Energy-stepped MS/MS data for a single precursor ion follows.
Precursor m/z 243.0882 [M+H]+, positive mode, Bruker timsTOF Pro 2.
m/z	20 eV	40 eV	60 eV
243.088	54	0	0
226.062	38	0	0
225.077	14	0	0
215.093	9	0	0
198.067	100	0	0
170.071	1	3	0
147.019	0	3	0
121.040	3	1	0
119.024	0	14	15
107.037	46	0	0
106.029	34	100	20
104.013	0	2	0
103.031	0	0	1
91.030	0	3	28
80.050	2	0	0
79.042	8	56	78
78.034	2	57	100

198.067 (C11H8N3O+) is most intense at low collision energy but is overtaken by 78.034 (C5H4N+) at high collision energy.
1. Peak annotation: 226.062 C12H8N3O2+; 225.077 C12H9N4O+; 198.067 C11H8N3O+; 119.024 C6H3N2O+; 106.029 C6H4NO+; 91.030 C5H3N2+; 79.042 C5H5N+; 78.034 C5H4N+
2. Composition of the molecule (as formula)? C12H10N4O2
3. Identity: 6-(pyridine-4-amido)pyridine-2-carboxamide
4. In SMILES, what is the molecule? c1cc(NC(=O)c2ccncc2)nc(C(N)=O)c1
